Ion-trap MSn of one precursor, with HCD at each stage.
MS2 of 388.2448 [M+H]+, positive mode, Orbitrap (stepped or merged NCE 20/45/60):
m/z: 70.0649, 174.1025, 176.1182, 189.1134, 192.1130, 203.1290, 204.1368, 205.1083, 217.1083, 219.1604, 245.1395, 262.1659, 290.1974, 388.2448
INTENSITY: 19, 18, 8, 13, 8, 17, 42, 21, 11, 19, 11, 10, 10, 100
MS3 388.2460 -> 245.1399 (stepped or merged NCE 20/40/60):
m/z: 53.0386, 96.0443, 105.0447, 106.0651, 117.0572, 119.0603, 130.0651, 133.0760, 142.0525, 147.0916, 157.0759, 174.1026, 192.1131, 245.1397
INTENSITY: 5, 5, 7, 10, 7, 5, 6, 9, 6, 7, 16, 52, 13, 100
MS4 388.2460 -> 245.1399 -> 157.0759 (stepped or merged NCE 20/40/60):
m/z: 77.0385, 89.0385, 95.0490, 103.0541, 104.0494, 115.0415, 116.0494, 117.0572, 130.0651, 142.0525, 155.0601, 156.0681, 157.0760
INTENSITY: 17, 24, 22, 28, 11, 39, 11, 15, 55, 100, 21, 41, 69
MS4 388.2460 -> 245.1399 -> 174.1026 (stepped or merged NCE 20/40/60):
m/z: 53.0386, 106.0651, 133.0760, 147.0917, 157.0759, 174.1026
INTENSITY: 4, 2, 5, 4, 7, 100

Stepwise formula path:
C19H30N7O2+ -(C6H13N3O)-> C13H17N4O+ -(C3H8N2O)-> C10H9N2+
C19H30N7O2+ -(C6H13N3O)-> C13H17N4O+ -(C3H5NO)-> C10H12N3+
1. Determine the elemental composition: C19H29N7O2
2. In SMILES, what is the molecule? CCc1noc(CN(C)C(=O)c2nc(C)c(C)c(N3CCC(N(C)C)C3)n2)n1
